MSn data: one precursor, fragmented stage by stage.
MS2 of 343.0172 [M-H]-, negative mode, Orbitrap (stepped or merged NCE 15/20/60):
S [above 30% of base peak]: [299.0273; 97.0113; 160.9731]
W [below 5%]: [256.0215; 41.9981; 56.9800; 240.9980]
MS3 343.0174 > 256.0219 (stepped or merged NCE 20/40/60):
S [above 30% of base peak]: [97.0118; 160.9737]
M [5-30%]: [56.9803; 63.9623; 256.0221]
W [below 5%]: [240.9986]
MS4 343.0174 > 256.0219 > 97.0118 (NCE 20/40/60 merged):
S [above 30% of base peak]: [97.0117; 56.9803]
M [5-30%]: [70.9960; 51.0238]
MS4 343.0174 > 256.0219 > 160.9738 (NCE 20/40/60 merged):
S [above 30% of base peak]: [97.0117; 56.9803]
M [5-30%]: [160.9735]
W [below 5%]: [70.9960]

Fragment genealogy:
C11H11N4O5S2- -(C2HNO3)-> C9H10N3O2S2- -(C4H5N3O2S)-> C5H5S-
C11H11N4O5S2- -(C2HNO3)-> C9H10N3O2S2- -(C4H5N3)-> C5H5O2S2-
{"formula": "C11H12N4O5S2", "smiles": "Cc1cc(S(=O)(=O)Nc2cnn(CC(N)=O)c2)sc1C(=O)O"}
